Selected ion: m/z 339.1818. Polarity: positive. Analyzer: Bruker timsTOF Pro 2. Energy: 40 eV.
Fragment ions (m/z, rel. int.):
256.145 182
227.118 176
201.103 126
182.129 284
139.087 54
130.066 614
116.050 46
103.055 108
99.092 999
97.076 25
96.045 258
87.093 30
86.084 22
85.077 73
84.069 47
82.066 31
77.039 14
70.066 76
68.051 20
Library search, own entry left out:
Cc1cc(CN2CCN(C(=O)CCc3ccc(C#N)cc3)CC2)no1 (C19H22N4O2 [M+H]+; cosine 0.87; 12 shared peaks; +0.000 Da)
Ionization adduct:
[M+H]+
Neutral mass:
338.1743
State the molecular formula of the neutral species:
C19H22N4O2
Fragment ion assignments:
256.145 C15H18N3O+, 227.118 C14H15N2O+, 201.103 C12H13N2O+, 182.129 C9H16N3O+, 130.066 C9H8N+, 103.055 C8H7+, 99.092 C5H11N2+, 96.045 C5H6NO+
Elucidated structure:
Cc1cc(CN2CCN(C(=O)CCc3ccc(C#N)cc3)CC2)on1
